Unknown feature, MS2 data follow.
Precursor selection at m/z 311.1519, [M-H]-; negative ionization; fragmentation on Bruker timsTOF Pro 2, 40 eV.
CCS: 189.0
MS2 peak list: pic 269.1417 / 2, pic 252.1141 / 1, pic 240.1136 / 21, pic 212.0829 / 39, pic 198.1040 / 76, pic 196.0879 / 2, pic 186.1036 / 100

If [M-H]- is correct, the neutral compound is 311.1519 + 1.0073 = 312.1592 Da.
32 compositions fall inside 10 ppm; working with C17H20N4O2 (+1.8 ppm; RDBE 10).
Working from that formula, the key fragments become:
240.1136 C14H14N3O-, loss of C3H5NO
212.0829 C12H10N3O-, loss of C5H9NO
198.1040 C12H12N3-, loss of C5H7NO2
186.1036 C11H12N3-, loss of C6H7NO2
Identified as CC(=O)N1CC(C(=O)Nc2cc(-c3cc(C)cc(C)c3)n[nH]2)C1 (molecular formula C17H20N4O2).
